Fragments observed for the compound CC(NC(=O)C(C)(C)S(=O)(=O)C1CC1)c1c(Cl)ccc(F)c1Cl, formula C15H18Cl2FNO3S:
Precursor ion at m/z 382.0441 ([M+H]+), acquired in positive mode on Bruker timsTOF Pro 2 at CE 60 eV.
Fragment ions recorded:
155.006 | 100 C8H5ClF+
120.038 | 100 C8H5F+
135.000 | 85
156.014 | 84
136.008 | 81
89.006 | 78 C3H5OS+
190.983 | 45 C8H6Cl2F+
99.023 | 32
170.977 | 30
119.030 | 20 C8H4F+
163.007 | 20
98.016 | 7
86.061 | 7 C4H8NO+
224.065 | 5 C12H12ClFN+
164.968 | 4 C6H4Cl2F+
172.033 | 4 C8H8ClFN+
176.967 | 3 C7H4Cl2F+
209.041 | 3
147.035 | 3
101.040 | 3
CCS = 177.4
